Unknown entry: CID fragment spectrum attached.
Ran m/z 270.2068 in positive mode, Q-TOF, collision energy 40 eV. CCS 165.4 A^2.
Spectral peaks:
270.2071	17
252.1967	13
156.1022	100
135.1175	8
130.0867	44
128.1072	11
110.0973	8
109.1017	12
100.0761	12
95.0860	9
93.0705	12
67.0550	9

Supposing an [M+H]+ ion, M works out to 270.2068 - 1.0073 = 269.1995 Da.
There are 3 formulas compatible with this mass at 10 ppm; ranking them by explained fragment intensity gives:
C15H27NO3 +1.6 ppm, 100%
C13H24FN5 -7.6 ppm, 24%
C8H24FN7O2 +7.3 ppm, 3%
m/z 156.1022 is explained by C15H27NO3 as C8H14NO2+; no subformula of C13H24FN5 matches it.
In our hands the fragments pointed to C15H27NO3: +1.6 ppm, RDBE 3.
Sub-formulas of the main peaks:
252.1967 C15H26NO2+, loss of water (H2O)
156.1022 C8H14NO2+, loss of C7H14O
130.0867 C6H12NO2+, loss of C9H16O
109.1017 C8H13+, loss of C7H15NO3
93.0705 C7H9+, loss of C8H19NO3
Explained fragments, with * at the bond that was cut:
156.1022 *CC(*)CN1CC(O)CC1CO
130.0867 *CN1CC(O)CC1CO
109.1017 *CCC1(*)CCCCC1
93.0705 *CC1(*)CCCCC1
Which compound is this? 5-(hydroxymethyl)-1-({1-oxaspiro[4.5]decan-2-yl}methyl)pyrrolidin-3-ol, C15H27NO3, SMILES OCC1CC(O)CN1CC1CCC2(CCCCC2)O1.
